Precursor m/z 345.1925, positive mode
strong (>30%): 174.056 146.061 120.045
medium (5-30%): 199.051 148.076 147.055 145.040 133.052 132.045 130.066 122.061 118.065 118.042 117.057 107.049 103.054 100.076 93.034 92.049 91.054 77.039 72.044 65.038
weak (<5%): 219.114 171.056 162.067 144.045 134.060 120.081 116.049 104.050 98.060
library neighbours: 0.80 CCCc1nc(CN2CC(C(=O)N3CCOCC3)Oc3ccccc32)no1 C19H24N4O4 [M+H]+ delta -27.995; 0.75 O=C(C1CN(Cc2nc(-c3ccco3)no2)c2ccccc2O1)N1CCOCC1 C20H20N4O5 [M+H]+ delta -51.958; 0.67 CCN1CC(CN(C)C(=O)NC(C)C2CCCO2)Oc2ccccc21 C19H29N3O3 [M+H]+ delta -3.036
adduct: [M+H]+
neutral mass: 344.1848
candidate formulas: C18H24N4O3 (+1.1 ppm), C13H27F3N4OS (-1.6 ppm), C15H25FN4O4 (-2.2 ppm), C16H29N2O4P (-3.7 ppm), C15H28N4O3S (-8.7 ppm); 43 CHNOPSFCl formulas within 10 ppm
formula: C18H24N4O3
fragments: 174.056 C10H8NO2+; 148.076 C9H10NO+; 147.055 C8H7N2O+; 146.061 C9H8NO+; 120.045 C7H6NO+; 93.034 C6H5O+; 91.054 C7H7+; 72.044 C3H6NO+
smiles: CN(C)C(=O)C1CN(Cc2noc(C(C)(C)C)n2)c2ccccc2O1
instrument: Bruker timsTOF Pro 2
collision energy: 60 eV
ccs: 177.3
